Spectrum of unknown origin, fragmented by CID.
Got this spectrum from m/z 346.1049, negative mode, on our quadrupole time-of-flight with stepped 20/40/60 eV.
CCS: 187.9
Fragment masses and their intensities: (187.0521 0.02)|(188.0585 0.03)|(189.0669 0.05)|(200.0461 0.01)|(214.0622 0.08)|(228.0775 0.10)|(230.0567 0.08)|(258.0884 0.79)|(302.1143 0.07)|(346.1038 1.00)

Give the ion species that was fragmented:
[M-H]-
Neutral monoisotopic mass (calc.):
347.1117
Composition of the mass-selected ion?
C16H16N3O6-
Elemental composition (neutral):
C16H17N3O6
IHD?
10
Report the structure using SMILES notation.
c1cc(C(=O)N2CCOC(C(=O)O)C2)cc2[nH]c(=O)n(CC)c(=O)c12
Name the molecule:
4-(3-ethyl-2,4-dioxo-1,2,3,4-tetrahydroquinazoline-7-carbonyl)morpholine-2-carboxylic acid
